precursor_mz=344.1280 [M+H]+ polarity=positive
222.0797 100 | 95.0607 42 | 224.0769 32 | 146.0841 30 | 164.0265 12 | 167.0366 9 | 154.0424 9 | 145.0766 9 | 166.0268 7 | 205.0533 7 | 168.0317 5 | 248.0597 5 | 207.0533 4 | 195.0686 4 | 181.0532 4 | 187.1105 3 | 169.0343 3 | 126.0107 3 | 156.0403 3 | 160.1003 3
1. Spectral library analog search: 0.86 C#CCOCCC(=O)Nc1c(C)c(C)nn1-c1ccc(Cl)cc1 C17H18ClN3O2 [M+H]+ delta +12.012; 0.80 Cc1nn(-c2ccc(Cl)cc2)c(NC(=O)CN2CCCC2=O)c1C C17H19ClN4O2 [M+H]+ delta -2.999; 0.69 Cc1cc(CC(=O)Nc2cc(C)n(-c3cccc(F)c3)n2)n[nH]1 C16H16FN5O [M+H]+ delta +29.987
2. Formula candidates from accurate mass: C17H18ClN5O (+2.1 ppm), C10H21N3O10 (-5.7 ppm), C14H24ClF2NO2S (+6.7 ppm), C11H17N7O6 (-9.6 ppm); 66 CHNOPSFCl formulas within 10 ppm
3. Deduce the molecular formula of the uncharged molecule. C17H18ClN5O
4. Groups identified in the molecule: amide, benzene ring, pyrazole, aryl chloride
5. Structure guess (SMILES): Cc1nn(-c2ccc(Cl)cc2)c(NC(=O)Cc2cnn(C)c2)c1C
6. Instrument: Bruker timsTOF Pro 2
7. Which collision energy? 40 eV
8. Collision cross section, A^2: 178.7
